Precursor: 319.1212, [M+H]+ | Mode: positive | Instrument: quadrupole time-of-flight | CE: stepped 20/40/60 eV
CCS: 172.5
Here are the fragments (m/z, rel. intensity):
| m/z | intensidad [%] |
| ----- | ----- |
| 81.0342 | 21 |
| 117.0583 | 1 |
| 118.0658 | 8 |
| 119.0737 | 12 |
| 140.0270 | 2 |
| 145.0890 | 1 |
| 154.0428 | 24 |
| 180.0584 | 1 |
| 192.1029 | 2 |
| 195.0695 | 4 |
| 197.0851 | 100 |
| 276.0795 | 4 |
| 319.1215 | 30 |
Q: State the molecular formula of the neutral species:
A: C17H19ClN2O2
Q: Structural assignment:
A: c1cc(Cl)ccc1N1CCN(C(=O)CCc2ccco2)CC1
